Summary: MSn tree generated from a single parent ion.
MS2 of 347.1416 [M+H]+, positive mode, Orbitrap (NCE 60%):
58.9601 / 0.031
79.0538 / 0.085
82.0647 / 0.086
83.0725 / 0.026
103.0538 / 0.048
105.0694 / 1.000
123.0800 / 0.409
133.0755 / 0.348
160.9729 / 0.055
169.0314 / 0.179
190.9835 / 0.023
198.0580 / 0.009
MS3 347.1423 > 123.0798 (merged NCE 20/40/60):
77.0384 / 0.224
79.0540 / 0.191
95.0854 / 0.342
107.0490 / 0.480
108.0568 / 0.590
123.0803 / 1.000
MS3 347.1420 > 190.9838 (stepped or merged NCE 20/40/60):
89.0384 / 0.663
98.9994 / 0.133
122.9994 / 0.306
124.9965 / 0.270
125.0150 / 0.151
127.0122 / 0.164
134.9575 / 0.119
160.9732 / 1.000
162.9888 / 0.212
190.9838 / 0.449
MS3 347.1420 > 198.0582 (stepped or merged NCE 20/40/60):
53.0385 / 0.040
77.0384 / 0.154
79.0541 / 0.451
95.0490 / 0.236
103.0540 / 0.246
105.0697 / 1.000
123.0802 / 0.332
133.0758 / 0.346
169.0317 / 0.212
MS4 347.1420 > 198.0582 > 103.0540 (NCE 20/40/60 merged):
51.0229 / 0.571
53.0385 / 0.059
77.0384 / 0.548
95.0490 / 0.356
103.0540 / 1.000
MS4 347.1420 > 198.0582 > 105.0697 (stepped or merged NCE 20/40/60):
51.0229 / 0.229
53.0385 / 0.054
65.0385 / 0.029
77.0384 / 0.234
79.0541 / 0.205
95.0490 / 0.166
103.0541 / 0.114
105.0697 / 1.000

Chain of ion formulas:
C18H23N2O3S+ -(C9H11NO)-> C9H12NO2S+ -(CH5NO2S)-> C8H7+
C18H23N2O3S+ -(C9H11NO)-> C9H12NO2S+ -(CH3NO2S)-> C8H9+
formula	C18H22N2O3S
smiles	Cc1ccc(S(=O)(=O)N2CCCC(Oc3ccncc3)C2)c(C)c1
